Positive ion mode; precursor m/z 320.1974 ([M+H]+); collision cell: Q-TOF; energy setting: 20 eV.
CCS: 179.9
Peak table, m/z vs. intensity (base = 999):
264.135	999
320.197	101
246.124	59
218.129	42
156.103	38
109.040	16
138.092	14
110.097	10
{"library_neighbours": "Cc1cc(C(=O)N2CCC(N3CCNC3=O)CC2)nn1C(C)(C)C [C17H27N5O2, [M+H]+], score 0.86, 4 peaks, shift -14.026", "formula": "C17H25N3O3", "groups": "ester; amide; pyrrolidine; imidazole", "smiles": "Cc1nc(C(=O)N2CC3CCCC3(C(=O)OC(C)(C)C)C2)c[nH]1", "name": "tert-butyl (3aS,6aR)-2-(2-methyl-1H-imidazole-4-carbonyl)-octahydrocyclopenta[c]pyrrole-3a-carboxylate"}
